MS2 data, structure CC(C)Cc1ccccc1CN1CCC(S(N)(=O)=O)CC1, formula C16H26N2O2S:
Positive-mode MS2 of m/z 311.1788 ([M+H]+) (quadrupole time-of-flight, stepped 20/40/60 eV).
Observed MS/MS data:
77.0396 7 (C6H5+)
79.0552 6 (C6H7+)
103.0549 5 (C8H7+)
105.0706 100 (C8H9+)
119.0861 6 (C9H11+)
147.1175 16 (C11H15+)
311.1799 45 (C16H27N2O2S+)
